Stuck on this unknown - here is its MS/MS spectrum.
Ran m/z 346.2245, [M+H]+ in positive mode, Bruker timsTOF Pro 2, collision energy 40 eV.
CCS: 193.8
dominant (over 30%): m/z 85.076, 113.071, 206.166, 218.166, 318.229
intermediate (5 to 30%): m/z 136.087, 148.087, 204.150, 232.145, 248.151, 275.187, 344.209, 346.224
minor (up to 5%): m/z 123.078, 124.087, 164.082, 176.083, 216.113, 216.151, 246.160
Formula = C18H27N5O2
Smiles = Cc1cc(NC(=O)CN2CCNC(=O)C2)cnc1N1CCCCC1C
Name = N-[5-methyl-6-(2-methylpiperidin-1-yl)pyridin-3-yl]-2-(3-oxopiperazin-1-yl)acetamide
